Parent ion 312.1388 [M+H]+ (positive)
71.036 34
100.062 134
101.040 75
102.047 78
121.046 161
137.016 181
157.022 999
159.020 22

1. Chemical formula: C14H19ClFN5
2. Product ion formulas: 157.022 C8H7ClF+; 137.016 C8H6Cl+; 121.046 C8H6F+; 101.040 C8H5+; 100.062 C2H6N5+
3. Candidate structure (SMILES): n1nnn(C(C)(C)C)c1CNC(C)c1ccc(F)cc1Cl
4. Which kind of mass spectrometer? Bruker timsTOF Pro 2
5. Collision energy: 40 eV
6. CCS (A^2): 243.9
